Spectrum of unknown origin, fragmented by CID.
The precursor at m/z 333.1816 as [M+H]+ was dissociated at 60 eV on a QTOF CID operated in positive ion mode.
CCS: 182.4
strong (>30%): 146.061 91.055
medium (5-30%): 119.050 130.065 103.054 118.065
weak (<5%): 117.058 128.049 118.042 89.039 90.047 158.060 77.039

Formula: C18H24N2O4
Groups: ester, amide, lactam, benzene ring
Smiles: CCOC(=O)C(C)(NC(=O)CN1Cc2ccccc2C1=O)C(C)C
Name: ethyl 2,3-dimethyl-2-[2-(1-oxo-2,3-dihydro-1H-isoindol-2-yl)acetamido]butanoate
